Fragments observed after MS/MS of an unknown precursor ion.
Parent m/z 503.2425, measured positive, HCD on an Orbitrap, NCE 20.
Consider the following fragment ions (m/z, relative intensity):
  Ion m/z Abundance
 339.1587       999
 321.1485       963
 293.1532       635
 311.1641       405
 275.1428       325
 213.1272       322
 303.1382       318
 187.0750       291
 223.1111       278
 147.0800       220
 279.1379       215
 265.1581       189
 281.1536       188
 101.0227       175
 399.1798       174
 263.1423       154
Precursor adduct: [M+H]+
Monoisotopic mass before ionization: 502.2367
Give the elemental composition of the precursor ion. C28H36FO7+
Annotate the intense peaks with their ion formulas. 339.1587 C21H23O4+, 321.1485 C21H21O3+, 311.1641 C20H23O3+
How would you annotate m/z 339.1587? C21H23O4+
Precursor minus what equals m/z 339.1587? C7H13FO3
What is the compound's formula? C28H35FO7
Sum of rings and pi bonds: 11
Any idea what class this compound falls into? Pregnane steroids
Which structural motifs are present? ester; ketone; alcohol; steroid-type tetracycle
Assigned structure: CC(=O)OCC(=O)C12OC3(CCCC3)OC1CC1C3CCC4=CC(=O)C=CC4(C)C3(F)C(O)CC12C
What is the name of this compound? amcinonide
